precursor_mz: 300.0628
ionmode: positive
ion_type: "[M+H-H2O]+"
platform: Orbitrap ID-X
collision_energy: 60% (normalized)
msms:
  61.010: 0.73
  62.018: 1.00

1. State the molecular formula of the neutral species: C15H15N3OS2
2. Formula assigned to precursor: C15H14N3S2+
